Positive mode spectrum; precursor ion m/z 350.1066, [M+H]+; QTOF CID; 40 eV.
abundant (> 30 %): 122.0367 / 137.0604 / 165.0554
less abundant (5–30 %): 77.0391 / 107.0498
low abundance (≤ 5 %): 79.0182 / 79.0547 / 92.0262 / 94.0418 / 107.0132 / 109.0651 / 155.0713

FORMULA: C17H19NO5S
SMILES: COc1cc(OC)cc(C(=O)NCCS(=O)(=O)c2ccccc2)c1
NAME: N-[2-(benzenesulfonyl)ethyl]-3,5-dimethoxybenzamide
